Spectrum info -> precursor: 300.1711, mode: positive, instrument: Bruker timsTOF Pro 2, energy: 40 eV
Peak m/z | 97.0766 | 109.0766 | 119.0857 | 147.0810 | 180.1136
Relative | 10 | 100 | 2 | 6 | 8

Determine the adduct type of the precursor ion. [M+H]+. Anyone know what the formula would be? C17H21N3O2. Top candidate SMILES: Cc1ccc2c(c1)CCC(C(=O)NCc1cc(C)nn1C)O2.
